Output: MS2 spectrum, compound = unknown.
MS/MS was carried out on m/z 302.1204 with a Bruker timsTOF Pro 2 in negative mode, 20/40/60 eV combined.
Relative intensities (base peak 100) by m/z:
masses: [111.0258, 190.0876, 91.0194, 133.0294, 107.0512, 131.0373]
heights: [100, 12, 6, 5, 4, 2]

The [M-H]- assignment implies a neutral mass of 302.1204 + 1.0073 = 303.1277 Da.
Even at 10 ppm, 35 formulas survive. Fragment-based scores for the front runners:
C17H18FNO3 +2.0 ppm, 100%
C13H17N7S +3.5 ppm, 100%
C20H17NO2 +5.8 ppm, 100%
C15H18ClN5 +8.6 ppm, 100%
Coverage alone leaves C17H18FNO3 and C13H17N7S tied. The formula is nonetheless C17H18FNO3 (+2.0 ppm, RDBE 9).
Fragments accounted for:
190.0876 C11H12NO2-, loss of C6H5FO
133.0294 C8H5O2-, loss of C9H12FNO
111.0258 C6H4FO-, loss of C11H13NO2
91.0194 C6H3O-, loss of C11H14FNO2
Possible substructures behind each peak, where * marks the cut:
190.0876 *C(C)CNC(=O)Cc1ccccc1O
133.0294 *C(=O)Cc1ccccc1O
111.0258 *Oc1ccccc1F
91.0194 *c1ccccc1O
The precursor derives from N-[2-(2-fluorophenoxy)propyl]-2-(2-hydroxyphenyl)acetamide (C17H18FNO3), SMILES CC(CNC(=O)Cc1ccccc1O)Oc1ccccc1F.
